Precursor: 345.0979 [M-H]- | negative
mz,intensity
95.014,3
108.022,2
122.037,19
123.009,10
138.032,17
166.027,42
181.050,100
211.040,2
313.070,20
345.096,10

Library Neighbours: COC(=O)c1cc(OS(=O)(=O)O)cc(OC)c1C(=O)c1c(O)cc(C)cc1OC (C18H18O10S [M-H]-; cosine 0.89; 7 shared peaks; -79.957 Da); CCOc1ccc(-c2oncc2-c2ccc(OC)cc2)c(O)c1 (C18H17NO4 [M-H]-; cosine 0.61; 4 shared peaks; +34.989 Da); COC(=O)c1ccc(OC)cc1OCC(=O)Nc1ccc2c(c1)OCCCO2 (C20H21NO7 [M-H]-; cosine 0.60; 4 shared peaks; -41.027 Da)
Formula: C18H18O7
Fragments: 313.070 C17H13O6-; 181.050 C9H9O4-; 166.027 C8H6O4-
Neutral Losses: CH4O (methanol) to 313.070
Name: Monomethylsulochrin
Smiles: COC(=O)c1cc(O)cc(OC)c1C(=O)c1c(O)cc(C)cc1OC
Instrument: Orbitrap ID-X
Collision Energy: stepped or merged NCE 15/20/60
